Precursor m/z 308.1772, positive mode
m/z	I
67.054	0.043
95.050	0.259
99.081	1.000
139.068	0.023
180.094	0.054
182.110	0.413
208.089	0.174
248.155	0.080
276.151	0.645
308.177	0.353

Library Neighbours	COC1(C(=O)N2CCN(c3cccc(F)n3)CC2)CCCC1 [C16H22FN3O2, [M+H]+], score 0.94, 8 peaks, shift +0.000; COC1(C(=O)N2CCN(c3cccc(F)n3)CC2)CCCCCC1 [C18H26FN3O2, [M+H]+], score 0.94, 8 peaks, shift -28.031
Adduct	[M+H]+
Formula	C16H22FN3O2
Smiles	COC1(C(=O)N2CCN(c3ccc(F)cn3)CC2)CCCC1
Instrument	Bruker timsTOF Pro 2
Collision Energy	20 eV
Ccs	167.5
